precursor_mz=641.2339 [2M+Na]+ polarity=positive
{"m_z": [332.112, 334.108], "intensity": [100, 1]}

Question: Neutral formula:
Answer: C16H15N5O2
Question: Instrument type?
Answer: Bruker timsTOF Pro 2
Question: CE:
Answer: 20 eV
Question: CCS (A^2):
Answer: 255.9
